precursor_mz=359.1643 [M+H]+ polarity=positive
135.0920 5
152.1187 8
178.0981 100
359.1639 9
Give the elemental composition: C19H23ClN4O. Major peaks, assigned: 178.0981 C9H12N3O+; 152.1187 C8H14N3+; 135.0920 C8H11N2+. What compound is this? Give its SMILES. O=C(NC1CC(c2ccc(Cl)cc2)C1)N1CCC(c2ccn[nH]2)CC1. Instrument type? Bruker timsTOF Pro 2. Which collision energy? 20 eV. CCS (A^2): 194.7.
